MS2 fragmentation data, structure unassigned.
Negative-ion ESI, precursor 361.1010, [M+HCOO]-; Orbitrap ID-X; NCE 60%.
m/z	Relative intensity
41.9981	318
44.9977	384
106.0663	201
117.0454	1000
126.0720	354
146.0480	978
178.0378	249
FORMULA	C14H15F3N2O3
SMILES	CC1(C)C(C(F)(F)F)CCN1C(=O)c1ccnc(C(=O)O)c1
